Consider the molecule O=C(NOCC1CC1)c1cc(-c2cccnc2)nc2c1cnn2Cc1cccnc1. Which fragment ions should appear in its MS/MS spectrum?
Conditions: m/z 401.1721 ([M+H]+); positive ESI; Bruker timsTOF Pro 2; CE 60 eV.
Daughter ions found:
strong (>30%): 93.0579 259.0984 286.1098 287.1168
medium (5-30%): 92.0499 155.0605 156.0669 181.0638 182.0715 195.0670 209.0827 313.1201
Collision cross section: 202.2
